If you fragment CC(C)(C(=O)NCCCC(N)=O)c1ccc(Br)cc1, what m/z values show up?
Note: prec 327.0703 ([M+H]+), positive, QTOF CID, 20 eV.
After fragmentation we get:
85.076 | 9 "C4H9N2+"
86.060 | 100 "C4H8NO+"
196.997 | 72 "C9H10Br+"
312.043 | 3
327.071 | 13 "C14H20BrN2O2+"
Ion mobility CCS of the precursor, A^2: 170.7
